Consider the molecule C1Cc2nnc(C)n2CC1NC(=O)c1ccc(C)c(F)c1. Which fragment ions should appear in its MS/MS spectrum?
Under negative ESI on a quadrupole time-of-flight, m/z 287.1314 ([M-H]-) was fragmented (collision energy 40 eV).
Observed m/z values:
**30-100%** 96.057
**5-30%** 89.040 109.046 135.068 192.083
